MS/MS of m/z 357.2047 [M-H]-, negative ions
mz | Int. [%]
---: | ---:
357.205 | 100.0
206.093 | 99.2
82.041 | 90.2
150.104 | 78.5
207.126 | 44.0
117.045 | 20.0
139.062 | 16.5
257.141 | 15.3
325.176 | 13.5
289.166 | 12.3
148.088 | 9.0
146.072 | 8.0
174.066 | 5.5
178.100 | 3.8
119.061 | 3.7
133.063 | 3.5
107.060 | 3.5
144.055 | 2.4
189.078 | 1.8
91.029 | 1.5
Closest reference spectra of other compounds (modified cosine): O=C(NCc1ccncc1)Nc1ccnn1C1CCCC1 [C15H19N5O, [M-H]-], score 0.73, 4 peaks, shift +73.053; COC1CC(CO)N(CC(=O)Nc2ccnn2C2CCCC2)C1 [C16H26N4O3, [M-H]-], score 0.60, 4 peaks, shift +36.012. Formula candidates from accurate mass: C18H26N6O2 (+0.7 ppm), C12H28F2N6O4 (-5.7 ppm), C26H27F (+6.4 ppm); 41 CHNOPSFCl formulas within 10 ppm. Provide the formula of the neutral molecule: C18H26N6O2. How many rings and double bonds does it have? 9. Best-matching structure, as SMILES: COC1CC(c2ncc[nH]2)N(CC(=O)Nc2ccnn2C2CCCC2)C1. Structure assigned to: N-(1-cyclopentyl-1H-pyrazol-5-yl)-2-[(4R)-2-(1H-imidazol-2-yl)-4-methoxypyrrolidin-1-yl]acetamide. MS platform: Bruker timsTOF Pro 2. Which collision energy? stepped 20/40/60 eV. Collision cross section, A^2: 194.3.
